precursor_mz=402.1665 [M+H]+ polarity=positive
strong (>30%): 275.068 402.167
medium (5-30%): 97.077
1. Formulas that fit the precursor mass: C18H25F2N3O3S (+1.9 ppm), C13H20FN9O5 (+5.2 ppm), C20H24ClN5O2 (-6.6 ppm); 109 CHNOPSFCl formulas within 10 ppm
2. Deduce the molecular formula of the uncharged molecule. C18H25F2N3O3S
3. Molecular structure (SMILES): S(=O)(=O)(c1cc(F)ccc1F)N1CCN(CC(=O)NC2CCCCC2)CC1
4. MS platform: Bruker timsTOF Pro 2
5. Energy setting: stepped 20/40/60 eV
6. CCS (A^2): 202.1
